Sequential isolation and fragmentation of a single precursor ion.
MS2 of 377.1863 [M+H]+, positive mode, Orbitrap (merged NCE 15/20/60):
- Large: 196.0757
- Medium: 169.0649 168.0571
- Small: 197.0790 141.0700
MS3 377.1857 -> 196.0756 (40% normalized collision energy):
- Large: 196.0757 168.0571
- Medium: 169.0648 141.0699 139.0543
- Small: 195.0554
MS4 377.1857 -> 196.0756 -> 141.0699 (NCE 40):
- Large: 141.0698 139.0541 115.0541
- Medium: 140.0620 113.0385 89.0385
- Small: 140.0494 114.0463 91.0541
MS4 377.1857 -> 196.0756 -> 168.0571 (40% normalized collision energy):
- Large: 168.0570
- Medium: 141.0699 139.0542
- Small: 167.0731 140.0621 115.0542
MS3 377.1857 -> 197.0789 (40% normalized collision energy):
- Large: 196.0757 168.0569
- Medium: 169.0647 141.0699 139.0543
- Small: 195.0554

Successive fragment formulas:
C23H25N2O3+ -(C10H15NO2)-> C13H10NO+ -(C2HNO)-> C11H9+
C23H25N2O3+ -(C10H15NO2)-> C13H10NO+ -(CH2N)-> C12H8O+
Q: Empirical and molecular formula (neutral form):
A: C23H24N2O3
Q: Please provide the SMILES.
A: c12ccccc1oc1cc(NCN3C(=O)C4CCC(C)(C3=O)C4(C)C)ccc12
